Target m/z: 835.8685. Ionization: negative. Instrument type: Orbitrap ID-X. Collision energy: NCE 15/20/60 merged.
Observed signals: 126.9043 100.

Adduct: [M+HCOO]-
Neutral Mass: 790.8698
Formula: C18H24I3N3O8
Rdbe: 7
Class: Benzene and substituted derivatives / Benzoic acids and derivatives
Groups: amide; alcohol; methoxy; benzene ring
Smiles: COCC(=O)Nc1c(I)c(C(=O)NCC(O)CO)c(I)c(C(=O)N(C)CC(O)CO)c1I
Name: iopromide
